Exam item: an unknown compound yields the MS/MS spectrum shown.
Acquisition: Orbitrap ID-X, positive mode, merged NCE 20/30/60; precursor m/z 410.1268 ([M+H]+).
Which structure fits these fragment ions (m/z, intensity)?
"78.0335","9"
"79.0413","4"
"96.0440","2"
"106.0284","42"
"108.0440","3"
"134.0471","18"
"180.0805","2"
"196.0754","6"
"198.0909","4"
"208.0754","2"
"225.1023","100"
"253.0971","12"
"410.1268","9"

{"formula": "C22H20ClN3O3", "smiles": "COc1ccc(NC(=O)C(Cc2ccccc2)NC(=O)c2cccnc2)cc1Cl"}
